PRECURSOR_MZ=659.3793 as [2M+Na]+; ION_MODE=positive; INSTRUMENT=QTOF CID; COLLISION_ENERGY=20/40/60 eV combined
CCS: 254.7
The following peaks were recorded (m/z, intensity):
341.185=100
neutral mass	318.1943
formula	C18H26N2O3
precursor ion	C36H52N4NaO6+
